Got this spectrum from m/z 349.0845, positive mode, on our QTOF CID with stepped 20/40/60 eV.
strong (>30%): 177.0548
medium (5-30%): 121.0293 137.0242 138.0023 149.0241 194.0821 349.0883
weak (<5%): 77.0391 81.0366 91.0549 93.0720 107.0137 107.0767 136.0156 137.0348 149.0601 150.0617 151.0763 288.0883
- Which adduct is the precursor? [M+H]+
- State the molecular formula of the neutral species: C16H16N2O5S
- Major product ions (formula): 194.0821 C10H12NO3+; 177.0548 C10H9O3+; 149.0241 C8H5O3+; 138.0023 C6H4NOS+; 137.0242 C7H5O3+
- Class-specific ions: 77.0391 = phenyl
- Which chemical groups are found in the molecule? carboxylic acid; amide; benzene ring; thiazole
- Canonical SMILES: O=C(NCCc1nc(C(=O)O)cs1)c1ccc2c(c1)OCCCO2
